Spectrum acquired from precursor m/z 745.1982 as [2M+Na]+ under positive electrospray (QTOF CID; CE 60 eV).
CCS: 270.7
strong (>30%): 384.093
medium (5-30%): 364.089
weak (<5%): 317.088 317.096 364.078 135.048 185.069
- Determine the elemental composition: C18H14F3N3O2
- Structure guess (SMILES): Cc1cc(C(=O)Nc2ccc(OC(F)F)c(F)c2)nn1-c1ccccc1
- Compound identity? N-[4-(difluoromethoxy)-3-fluorophenyl]-5-methyl-1-phenyl-1H-pyrazole-3-carboxamide
